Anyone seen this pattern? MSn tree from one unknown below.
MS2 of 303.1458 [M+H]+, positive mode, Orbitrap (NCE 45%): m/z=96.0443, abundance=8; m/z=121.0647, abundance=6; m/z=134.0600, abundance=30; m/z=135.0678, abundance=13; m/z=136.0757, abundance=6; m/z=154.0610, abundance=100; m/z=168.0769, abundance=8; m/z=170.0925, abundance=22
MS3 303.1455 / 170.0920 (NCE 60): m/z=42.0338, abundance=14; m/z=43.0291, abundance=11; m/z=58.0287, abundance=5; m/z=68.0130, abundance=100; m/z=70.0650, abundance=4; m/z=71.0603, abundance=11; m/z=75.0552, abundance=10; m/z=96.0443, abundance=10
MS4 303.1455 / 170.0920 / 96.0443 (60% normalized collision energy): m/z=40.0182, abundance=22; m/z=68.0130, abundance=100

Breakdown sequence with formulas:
C15H19N4O3+, minus C8H7NO gives C7H12N3O2+
{"formula": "C15H18N4O3", "smiles": "CCN(N=Cc1ccc(OC)cc1)c1cc(=O)n(C)c(=O)[nH]1"}
